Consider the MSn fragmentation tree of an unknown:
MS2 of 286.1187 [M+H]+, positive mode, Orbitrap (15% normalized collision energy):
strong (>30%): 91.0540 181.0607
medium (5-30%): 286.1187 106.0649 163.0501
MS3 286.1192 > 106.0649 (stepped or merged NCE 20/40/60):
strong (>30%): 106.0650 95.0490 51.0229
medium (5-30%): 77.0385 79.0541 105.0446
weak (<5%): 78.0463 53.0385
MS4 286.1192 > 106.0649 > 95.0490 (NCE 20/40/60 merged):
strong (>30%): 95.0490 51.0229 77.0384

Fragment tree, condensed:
C15H16N3O3+ -(C8H8N2O3)-> C7H8N+
{"formula": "C15H15N3O3", "smiles": "O=C(NOCc1ccccc1)c1cnc(C2CC2)[nH]c1=O"}
